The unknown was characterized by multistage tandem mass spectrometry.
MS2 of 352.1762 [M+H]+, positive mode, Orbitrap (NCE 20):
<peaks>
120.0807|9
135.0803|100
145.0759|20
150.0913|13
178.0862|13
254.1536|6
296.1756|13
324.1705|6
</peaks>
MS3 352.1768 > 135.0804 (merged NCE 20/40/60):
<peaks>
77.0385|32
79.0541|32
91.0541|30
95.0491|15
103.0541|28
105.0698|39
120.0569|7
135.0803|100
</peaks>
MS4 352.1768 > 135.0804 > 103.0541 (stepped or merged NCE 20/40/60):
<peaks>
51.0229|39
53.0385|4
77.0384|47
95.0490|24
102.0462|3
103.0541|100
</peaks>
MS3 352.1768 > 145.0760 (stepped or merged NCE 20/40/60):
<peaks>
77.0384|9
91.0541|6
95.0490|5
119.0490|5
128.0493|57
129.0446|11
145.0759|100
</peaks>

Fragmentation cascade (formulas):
C19H22N5O2+ -(C10H11N5O)-> C9H11O+ -(CH4O)-> C8H7+
{"formula": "C19H21N5O2", "smiles": "C(c1ccccc1)C(C(=O)NCCc1ccc(OC)cc1)n1cnnn1"}
